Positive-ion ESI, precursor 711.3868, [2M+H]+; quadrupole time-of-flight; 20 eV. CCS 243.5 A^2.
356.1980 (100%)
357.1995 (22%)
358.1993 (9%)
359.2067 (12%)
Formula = C20H25N3O3
Fragments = 356.1980 C20H26N3O3+
